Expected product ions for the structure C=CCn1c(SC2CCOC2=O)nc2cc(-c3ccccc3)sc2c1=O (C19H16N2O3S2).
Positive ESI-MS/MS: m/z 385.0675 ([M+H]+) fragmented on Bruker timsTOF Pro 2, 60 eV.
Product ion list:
- tall: 172.022,173.030,198.037,201.025,202.032,212.053,224.048,227.028,228.041,243.989,267.059,285.015
CCS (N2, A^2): 188.3
